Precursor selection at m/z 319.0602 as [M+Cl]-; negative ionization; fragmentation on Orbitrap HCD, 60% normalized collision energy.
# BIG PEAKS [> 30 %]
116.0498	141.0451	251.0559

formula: C14H12N4O3
smiles: COC(=O)c1[nH]ncc1NC(=O)c1ccc2cc[nH]c2c1
